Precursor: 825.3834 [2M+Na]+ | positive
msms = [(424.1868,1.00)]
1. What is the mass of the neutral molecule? 401.1964
2. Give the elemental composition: C22H23N7O
3. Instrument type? Bruker timsTOF Pro 2
4. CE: 20 eV
5. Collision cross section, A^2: 285.4
